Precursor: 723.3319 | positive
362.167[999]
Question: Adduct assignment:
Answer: [2M+H]+
Question: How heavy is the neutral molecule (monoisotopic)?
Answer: 361.1613
Question: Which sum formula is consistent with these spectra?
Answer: C16H22F3N3O3
Question: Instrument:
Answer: Bruker timsTOF Pro 2
Question: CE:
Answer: 20 eV
Question: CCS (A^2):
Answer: 265.8
